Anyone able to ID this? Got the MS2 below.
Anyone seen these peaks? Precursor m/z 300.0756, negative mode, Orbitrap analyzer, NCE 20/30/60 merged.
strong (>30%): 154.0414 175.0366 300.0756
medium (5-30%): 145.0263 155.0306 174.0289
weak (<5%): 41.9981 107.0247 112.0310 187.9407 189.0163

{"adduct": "[M-H]-", "formula": "C13H11F4N3O", "smiles": "OC(CNc1ncc(F)cn1)c1ccc(C(F)(F)F)cc1"}
